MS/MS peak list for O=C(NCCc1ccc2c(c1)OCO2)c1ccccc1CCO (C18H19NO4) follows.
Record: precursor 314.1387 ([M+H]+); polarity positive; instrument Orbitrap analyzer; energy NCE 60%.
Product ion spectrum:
55.0175 6
79.0538 2
91.0538 53
93.0694 4
103.0538 3
107.0486 50
119.0487 47
121.0643 26
137.0593 10
149.0592 100
